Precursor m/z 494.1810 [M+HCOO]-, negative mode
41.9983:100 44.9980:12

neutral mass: 449.1830
formula: C21H28ClN5O4
diagnostic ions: 41.9983 = cyanate
smiles: CC1CN(C(=O)Cn2cc(NC(=O)NCC(C)(O)c3cccc(Cl)c3)cn2)CC(C)O1
instrument: Orbitrap ID-X
collision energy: NCE 60%
